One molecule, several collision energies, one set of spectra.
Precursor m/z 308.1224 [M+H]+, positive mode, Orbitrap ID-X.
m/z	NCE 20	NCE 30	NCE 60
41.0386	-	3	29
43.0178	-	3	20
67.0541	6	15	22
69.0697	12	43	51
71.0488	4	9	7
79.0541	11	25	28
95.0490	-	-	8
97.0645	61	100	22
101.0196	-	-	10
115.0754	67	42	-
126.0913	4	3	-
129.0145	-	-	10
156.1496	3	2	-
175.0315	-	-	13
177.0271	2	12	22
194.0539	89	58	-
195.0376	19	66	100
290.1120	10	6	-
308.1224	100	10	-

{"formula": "C12H16F3N3O3", "smiles": "C1(CCO)(NC(=O)c2n[nH]c(C(F)(F)F)c2C)CCOC1"}
